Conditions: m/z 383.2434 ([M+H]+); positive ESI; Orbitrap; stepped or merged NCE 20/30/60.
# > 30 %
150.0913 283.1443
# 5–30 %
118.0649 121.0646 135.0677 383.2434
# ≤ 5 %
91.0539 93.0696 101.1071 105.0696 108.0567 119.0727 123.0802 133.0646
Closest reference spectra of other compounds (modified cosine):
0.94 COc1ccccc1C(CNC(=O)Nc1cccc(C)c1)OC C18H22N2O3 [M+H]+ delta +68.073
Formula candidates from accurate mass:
C17H31ClN8 (+0.3 ppm), C22H30N4O2 (-2.0 ppm), C19H36F2O3S (+2.1 ppm), C15H30N10S (-3.8 ppm), C19H31FN4O3 (-5.0 ppm); 22 CHNOPSFCl formulas within 5 ppm
Assigned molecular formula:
C22H30N4O2
Give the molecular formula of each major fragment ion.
283.1443 C17H19N2O2+, 150.0913 C9H12NO+, 135.0677 C8H9NO+, 123.0802 C8H11O+, 121.0646 C8H9O+, 118.0649 C8H8N+, 91.0539 C7H7+
Structurally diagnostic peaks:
91.0539 = benzyl/tropylium
Connectivity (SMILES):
COc1ccc(C(CNC(=O)Nc2cccc(C)c2)N2CCN(C)CC2)cc1
